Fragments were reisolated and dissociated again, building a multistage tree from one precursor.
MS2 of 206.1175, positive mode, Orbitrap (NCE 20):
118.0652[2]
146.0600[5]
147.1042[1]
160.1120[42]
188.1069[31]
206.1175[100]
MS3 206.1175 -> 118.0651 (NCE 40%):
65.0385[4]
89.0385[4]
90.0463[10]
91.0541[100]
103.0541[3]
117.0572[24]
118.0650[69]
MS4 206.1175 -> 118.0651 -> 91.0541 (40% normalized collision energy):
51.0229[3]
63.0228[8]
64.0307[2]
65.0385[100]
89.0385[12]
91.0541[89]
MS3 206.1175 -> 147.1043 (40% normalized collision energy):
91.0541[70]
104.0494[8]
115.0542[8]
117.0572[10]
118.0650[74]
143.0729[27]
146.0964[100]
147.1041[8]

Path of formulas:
C12H16NO2+ -(C4H8O2)-> C8H8N+ -(CHN)-> C7H7+
C12H16NO2+ -(C2H3O2)-> C10H13N+
{"adduct": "[M+H]+", "formula": "C12H15NO2", "smiles": "O=C(O)Cc1ccccc1N1CCCC1"}
